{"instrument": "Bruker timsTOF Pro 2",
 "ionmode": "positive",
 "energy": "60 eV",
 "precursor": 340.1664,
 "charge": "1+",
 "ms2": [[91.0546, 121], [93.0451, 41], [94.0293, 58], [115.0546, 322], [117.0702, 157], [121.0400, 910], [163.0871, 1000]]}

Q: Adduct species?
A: [M+H]+
Q: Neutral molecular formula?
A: C19H21N3O3
Q: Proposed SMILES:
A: CC1CCn2ncc(C(=O)N3CCc4c(cccc4C(=O)O)C3)c2C1
